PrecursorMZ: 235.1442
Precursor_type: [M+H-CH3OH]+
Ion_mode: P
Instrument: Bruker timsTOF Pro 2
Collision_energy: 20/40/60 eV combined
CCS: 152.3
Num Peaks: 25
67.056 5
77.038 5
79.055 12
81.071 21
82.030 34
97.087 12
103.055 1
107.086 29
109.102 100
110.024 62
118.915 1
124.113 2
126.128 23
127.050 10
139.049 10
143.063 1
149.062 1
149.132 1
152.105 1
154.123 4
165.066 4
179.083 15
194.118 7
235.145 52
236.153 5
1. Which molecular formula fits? C14H22N2O3
2. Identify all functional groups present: amide; methoxy; pyrrolidine
3. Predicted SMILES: CCCC1(COC)CCCN1C(=O)c1cc(C)no1
